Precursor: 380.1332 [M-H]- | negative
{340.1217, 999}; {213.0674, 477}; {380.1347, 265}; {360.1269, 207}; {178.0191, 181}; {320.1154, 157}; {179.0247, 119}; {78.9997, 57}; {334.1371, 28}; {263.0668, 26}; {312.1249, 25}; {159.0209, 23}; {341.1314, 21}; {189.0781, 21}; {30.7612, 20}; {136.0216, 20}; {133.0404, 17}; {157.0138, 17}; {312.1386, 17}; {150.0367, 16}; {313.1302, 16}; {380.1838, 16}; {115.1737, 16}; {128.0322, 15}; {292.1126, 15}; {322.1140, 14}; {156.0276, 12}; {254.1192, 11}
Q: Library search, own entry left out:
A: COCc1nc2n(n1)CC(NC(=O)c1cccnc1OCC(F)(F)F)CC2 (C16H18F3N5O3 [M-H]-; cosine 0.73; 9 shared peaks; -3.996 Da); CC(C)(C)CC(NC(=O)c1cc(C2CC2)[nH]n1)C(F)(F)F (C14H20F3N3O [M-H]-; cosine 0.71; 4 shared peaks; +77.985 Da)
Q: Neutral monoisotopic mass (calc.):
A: 381.1413
Q: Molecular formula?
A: C17H18F3N5O2
Q: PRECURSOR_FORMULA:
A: C17H17F3N5O2-
Q: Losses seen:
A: FH (hydrogen fluoride) to 360.1269
Q: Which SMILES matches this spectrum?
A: O=C(NC1CCN(c2cccnn2)CC1)c1cccnc1OCC(F)(F)F
Q: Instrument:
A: Bruker timsTOF Pro 2
Q: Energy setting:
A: 20 eV
Q: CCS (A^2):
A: 188.7
